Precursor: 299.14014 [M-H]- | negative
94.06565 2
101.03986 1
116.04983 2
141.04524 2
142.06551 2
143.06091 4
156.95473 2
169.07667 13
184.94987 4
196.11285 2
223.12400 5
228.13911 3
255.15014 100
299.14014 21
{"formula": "C17H20N2O3", "groups": "carboxylic acid; methoxy; benzene ring; pyrazole", "smiles": "COC1CCC(C(=O)O)(n2cc(-c3ccccc3)cn2)CC1", "instrument": "Orbitrap ID-X", "collision_energy": "stepped or merged NCE 20/30/60"}
